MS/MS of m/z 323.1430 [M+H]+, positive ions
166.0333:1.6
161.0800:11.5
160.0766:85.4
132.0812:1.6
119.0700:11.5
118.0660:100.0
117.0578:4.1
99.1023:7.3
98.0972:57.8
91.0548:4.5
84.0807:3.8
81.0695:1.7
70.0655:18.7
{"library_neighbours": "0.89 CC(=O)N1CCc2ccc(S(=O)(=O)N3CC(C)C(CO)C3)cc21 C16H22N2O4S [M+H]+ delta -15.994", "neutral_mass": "322.1351", "formula": "C16H22N2O3S", "fragments": "160.0766 C10H10NO+; 118.0660 C8H8N+; 98.0972 C6H12N+", "diagnostic_ions": "91.0548 = benzyl/tropylium", "smiles": "CC(=O)N1CCc2ccc(S(=O)(=O)N3CCCCCC3)cc21", "instrument": "Bruker timsTOF Pro 2", "collision_energy": "40 eV", "ccs": "172.6"}
